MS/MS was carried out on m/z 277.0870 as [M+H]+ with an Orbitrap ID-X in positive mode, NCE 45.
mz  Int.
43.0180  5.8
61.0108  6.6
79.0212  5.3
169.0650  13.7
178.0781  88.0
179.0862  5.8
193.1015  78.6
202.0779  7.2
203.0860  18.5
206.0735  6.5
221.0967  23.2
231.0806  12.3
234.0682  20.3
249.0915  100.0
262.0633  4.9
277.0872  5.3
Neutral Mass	276.0786
Precursor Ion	C18H13O3+
Fragments	249.0915 C17H13O2+, 234.0682 C16H10O2+, 221.0967 C16H13O+, 193.1015 C15H13+, 178.0781 C14H10+
Neutral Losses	CO (carbon monoxide) to 249.0915
Formula	C18H12O3
Rdbe	13
Class	Diterpenoids
Groups	ketone; benzene ring; furan
Name	Tanshinone I
Smiles	C1(=O)C(=O)c2c(C)coc2-c2ccc3c(C)cccc3c21
